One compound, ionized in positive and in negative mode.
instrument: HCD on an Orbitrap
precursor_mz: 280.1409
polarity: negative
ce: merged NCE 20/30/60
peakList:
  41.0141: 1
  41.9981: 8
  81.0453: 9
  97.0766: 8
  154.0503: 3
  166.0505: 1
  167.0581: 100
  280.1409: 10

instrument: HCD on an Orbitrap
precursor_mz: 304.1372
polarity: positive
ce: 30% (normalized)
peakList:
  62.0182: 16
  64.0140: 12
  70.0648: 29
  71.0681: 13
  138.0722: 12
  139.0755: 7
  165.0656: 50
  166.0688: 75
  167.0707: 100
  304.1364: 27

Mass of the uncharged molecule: 281.1482 from 280.1409 as [M-H]-; 281.1480 from 304.1372 as [M+Na]+.
{"formula": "C12H19N5O3", "fragments": "from the [M-H]- precursor, 41.9981 CNO-", "smiles": "CC(C)(C)n1nnc(C(=O)N2CCCCC2C(=O)O)n1"}
